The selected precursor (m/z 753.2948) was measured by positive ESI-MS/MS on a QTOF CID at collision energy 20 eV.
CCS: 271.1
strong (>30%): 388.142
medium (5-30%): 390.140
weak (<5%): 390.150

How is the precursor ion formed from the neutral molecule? [2M+Na]+. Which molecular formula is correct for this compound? C16H23N5O3S. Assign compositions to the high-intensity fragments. 388.142 C16H23N5NaO3S+.
